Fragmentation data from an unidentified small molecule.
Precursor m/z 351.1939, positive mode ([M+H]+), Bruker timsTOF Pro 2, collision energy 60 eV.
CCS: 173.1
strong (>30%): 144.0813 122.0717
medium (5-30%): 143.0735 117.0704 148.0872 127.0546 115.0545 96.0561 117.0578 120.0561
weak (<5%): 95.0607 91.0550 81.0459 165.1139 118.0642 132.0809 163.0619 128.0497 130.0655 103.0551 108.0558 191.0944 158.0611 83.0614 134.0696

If [M+H]+ is correct, the neutral compound is 351.1939 - 1.0073 = 350.1866 Da.
Candidates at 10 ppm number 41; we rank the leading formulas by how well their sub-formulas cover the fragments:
C16H23FN6O2 -0.1 ppm, 98%
C17H27N4O2P -1.5 ppm, 98%
C18H27ClN4O -2.0 ppm, 96%
C19H22N6O +3.2 ppm, 96%
C16H26N6OS -6.4 ppm, 96%
Tie-break: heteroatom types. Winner C19H22N6O (+3.2 ppm, RDBE 12); runner-up C16H23FN6O2 needs more element kinds.
Fragment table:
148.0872 C8H10N3+, loss of C11H13N3O
144.0813 C10H10N+, loss of C9H13N5O
143.0735 C10H9N+, loss of C9H14N5O
127.0546 C10H7+, loss of C9H16N6O
122.0717 C6H8N3+, loss of C13H15N3O
The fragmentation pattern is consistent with O=C(NCCc1cc2ccccc2[nH]1)N1CCN(c2cccnn2)CC1, formula C19H22N6O.
